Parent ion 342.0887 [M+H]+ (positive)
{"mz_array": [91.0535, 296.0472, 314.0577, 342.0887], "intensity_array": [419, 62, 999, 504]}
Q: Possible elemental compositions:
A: C11H17ClF5NO3 (-0.8 ppm), C10H12FN9O2S (-1.3 ppm), C19H16ClNO3 (-1.3 ppm), C14H19ClF3NOS (-4.0 ppm); 44 CHNOPSFCl formulas within 5 ppm
Q: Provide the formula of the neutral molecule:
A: C19H16ClNO3
Q: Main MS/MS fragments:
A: 314.0577 C17H13ClNO3+; 296.0472 C17H11ClNO2+; 91.0535 C7H7+
Q: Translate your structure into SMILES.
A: CCOC(=O)c1cnc2cc(Cl)ccc2c1OCc1ccccc1
Q: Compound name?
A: ethyl 4-(benzyloxy)-7-chloro-3-quinolinecarboxylate
Q: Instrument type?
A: Orbitrap ID-X
Q: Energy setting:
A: 20% (normalized)
